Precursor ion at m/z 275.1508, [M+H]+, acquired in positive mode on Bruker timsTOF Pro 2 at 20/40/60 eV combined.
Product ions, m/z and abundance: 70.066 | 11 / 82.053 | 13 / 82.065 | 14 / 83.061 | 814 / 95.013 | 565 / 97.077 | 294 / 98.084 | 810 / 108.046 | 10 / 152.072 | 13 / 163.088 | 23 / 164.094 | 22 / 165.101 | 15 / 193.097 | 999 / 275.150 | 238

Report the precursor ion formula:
C14H19N4O2+
Determine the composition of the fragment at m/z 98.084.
C5H10N2+
Best-fit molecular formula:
C14H18N4O2
Sum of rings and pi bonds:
8
Functional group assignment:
amide; tertiary amine; piperazine; furan; imidazole
Structure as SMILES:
CN1CCN(C(=O)c2ccco2)CC1c1nccn1C
